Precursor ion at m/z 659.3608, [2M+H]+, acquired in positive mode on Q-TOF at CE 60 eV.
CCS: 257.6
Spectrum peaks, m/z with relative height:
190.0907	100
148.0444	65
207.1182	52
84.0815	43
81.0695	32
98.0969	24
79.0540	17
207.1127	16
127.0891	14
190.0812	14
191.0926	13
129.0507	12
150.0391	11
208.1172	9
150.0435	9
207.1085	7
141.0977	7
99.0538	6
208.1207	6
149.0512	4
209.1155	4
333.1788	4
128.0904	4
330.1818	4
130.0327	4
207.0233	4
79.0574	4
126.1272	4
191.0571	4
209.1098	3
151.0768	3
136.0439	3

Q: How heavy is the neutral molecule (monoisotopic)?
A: 329.1773
Q: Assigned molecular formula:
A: C15H27N3O3S
Q: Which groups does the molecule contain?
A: sulfonamide, urea, piperidine, alkyne
Q: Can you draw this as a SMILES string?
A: C#CC(NC(=O)NC1CCN(S(=O)(=O)C(C)C)CC1)C(C)C
Q: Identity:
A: 3-(4-methylpent-1-yn-3-yl)-1-[1-(propane-2-sulfonyl)piperidin-4-yl]urea
